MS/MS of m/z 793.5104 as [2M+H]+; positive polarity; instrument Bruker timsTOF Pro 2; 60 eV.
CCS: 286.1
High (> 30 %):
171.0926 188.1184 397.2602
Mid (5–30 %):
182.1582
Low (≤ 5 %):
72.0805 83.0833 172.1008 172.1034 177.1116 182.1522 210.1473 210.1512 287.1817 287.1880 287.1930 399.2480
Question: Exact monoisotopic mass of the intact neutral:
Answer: 396.2525
Question: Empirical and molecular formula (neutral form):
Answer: C23H32N4O2
Question: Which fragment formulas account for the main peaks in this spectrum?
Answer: 397.2602 C23H33N4O2+; 188.1184 C11H14N3+; 171.0926 C11H11N2+
Question: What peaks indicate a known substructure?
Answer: 72.0805 = valine immonium
Question: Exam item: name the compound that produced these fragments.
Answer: 2-(cyclohexylformamido)-N-{1-[4-(1H-imidazol-1-yl)phenyl]ethyl}-3-methylbutanamide
Question: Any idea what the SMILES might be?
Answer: CC(NC(=O)C(NC(=O)C1CCCCC1)C(C)C)c1ccc(-n2ccnc2)cc1
